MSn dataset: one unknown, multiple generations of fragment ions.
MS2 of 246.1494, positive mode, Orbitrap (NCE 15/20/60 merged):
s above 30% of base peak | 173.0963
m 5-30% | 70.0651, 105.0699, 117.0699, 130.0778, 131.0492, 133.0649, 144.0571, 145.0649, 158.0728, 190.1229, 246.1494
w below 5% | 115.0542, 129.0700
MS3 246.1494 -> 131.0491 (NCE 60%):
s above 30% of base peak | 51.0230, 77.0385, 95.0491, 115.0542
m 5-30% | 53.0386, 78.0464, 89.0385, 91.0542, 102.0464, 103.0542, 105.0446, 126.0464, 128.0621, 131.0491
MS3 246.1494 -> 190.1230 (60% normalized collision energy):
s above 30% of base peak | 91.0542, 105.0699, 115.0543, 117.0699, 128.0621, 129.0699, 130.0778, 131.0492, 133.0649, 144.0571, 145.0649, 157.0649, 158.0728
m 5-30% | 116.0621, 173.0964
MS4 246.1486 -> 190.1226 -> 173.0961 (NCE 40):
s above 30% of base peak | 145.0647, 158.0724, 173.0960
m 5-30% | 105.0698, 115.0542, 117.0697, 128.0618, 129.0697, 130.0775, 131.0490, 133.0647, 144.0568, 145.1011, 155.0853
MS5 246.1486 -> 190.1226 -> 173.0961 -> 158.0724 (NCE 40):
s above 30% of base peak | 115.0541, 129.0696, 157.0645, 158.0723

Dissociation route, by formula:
C15H20NO2+ -(C6H13NO)-> C9H7O+
C15H20NO2+ -(C3H4O)-> C12H16NO+ -(H3N)-> C12H13O+ -(CH3)-> C11H10O+
Adduct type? [M+H]+
Elemental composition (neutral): C15H19NO2
Q: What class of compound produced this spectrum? Organoheterocyclic compounds > Coumarans
Q: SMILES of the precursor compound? CCC(=O)NCC1CC1c1cccc2c1CCO2
Compound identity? Tasimelteon
